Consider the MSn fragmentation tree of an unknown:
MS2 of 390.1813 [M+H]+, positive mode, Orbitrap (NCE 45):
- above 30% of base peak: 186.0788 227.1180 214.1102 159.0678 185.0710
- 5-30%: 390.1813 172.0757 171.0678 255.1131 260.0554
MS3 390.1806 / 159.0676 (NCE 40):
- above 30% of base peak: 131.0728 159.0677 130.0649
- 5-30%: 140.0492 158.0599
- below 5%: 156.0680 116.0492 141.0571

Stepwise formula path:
C23H24N3O3+, minus C13H15N2O2 gives C10H9NO+
Identify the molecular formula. C23H23N3O3. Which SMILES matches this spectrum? N1(c2ccc3cccc(OCC(=O)Nc4ccc(C(C)=O)cc4)c3n2)CCCC1.
